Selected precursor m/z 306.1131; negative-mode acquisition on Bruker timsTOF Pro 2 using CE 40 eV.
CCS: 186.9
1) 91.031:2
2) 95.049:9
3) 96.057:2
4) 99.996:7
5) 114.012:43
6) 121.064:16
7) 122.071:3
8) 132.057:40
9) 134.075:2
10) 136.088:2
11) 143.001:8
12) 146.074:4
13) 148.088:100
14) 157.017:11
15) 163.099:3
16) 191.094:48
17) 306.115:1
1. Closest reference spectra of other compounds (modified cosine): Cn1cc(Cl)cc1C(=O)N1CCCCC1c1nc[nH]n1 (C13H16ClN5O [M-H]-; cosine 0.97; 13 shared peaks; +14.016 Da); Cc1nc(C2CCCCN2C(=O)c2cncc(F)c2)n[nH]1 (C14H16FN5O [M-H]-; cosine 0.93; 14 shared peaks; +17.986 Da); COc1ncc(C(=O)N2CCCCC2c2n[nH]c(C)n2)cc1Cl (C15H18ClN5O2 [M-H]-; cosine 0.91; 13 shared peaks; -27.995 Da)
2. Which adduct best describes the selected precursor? [M-H]-
3. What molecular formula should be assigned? C14H18ClN5O
4. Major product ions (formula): 191.094 C9H11N4O-, 157.017 C6H6ClN2O-, 148.088 C8H10N3-, 132.057 C7H6N3-, 114.012 C5H5ClN-
5. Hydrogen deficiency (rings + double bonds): 8
6. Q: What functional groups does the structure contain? amide; piperidine; aryl chloride
7. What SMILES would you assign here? Cc1nc(C2CCCCN2C(=O)c2cc(Cl)cn2C)n[nH]1
8. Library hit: 1-(4-chloro-1-methyl-1H-pyrrole-2-carbonyl)-2-(5-methyl-1H-1,2,4-triazol-3-yl)piperidine
